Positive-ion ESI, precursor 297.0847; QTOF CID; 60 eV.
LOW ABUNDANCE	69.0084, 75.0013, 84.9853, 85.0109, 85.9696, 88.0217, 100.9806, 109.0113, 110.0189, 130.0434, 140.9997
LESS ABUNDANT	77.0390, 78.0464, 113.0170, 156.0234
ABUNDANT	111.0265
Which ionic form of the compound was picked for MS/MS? [M+H]+. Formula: C12H16N4OS2. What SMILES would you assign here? CCc1nnc(NC(=O)N(C)Cc2ccc(C)s2)s1.
